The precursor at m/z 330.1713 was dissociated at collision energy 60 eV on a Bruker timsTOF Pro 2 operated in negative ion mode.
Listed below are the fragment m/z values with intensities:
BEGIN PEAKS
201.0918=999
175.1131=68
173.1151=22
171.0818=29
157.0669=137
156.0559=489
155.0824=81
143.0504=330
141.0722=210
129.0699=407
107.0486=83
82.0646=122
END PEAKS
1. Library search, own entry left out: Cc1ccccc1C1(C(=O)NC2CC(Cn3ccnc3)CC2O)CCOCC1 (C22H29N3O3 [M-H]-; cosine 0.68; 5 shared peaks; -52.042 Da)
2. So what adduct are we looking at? [M-H]-
3. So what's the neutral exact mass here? 331.1784
4. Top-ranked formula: C19H25NO4
5. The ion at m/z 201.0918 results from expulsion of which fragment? C6H11NO2
6. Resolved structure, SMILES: Cc1ccccc1C1(C(=O)N2CCCC2CC(=O)O)CCOCC1
